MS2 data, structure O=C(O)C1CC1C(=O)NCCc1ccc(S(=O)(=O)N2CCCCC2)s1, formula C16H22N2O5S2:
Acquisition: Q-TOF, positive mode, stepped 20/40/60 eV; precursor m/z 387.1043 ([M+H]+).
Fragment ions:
strong (>30%): 369.095 [C16H21N2O4S2+] 180.103 84.082 [C5H10N+]
medium (5-30%): 351.084 [C16H19N2O3S2+] 333.072 238.052 194.100 178.087 172.974 [C6H5O2S2+] 171.989 [C6H6NOS2+] 156.980 [C6H5OS2+] 126.038 [C6H8NS+] 125.006 112.076 [C6H10NO+] 109.011 [C6H5S+] 97.011 [C5H5S+]
